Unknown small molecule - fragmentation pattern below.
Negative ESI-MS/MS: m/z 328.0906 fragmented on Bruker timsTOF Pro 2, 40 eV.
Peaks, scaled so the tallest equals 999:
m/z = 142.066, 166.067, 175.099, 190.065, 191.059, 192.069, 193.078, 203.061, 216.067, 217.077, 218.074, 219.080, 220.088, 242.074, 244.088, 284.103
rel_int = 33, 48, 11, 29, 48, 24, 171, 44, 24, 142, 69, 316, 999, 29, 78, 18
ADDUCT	[M-H]-
PRECURSOR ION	C17H12F2N3O2-
FRAGMENTS	244.088 C16H10N3-, 220.088 C14H10N3-, 217.077 C15H9N2-, 203.061 C14H7N2-, 166.067 C12H8N-
FORMULA	C17H13F2N3O2
RDBE	12
GROUPS	carboxylic acid, benzene ring, pyridine, pyrazole
SMILES	O=C(O)c1ccc2nc(C=Cc3cnn(CC(F)F)c3)ccc2c1
